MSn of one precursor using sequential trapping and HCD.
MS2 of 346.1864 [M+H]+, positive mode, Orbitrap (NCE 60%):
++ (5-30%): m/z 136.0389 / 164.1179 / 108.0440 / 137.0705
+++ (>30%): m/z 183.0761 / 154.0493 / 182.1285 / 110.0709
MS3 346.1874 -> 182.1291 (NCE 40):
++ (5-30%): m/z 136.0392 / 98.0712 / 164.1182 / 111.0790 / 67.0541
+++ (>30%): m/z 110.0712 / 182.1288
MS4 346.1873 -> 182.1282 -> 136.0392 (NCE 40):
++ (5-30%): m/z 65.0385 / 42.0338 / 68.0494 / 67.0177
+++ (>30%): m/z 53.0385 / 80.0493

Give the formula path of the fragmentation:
C17H24N5O3+ -(C8H8N2O2)-> C9H16N3O+
FORMULA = C17H23N5O3
SMILES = Cc1nn(C)c(=O)c(C(=O)Nc2cc(C3CCCOC3)nn2C)c1C
